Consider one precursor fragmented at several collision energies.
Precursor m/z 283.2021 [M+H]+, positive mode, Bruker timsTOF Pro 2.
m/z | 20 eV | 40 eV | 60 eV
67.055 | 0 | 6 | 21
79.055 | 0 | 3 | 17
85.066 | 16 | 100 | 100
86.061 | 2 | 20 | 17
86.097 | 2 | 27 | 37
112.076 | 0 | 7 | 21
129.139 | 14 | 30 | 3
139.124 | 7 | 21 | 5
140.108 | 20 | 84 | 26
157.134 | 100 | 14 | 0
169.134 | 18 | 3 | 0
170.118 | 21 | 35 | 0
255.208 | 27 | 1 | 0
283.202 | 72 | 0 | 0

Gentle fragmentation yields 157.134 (C8H17N2O+) as the main ion, while stronger fragmentation makes 85.066 (C5H9O+) the main ion.
Formula: C15H26N2O3. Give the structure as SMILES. C(C(=O)N1CCNC(=O)C1(C)CCC)C1CCCCO1.
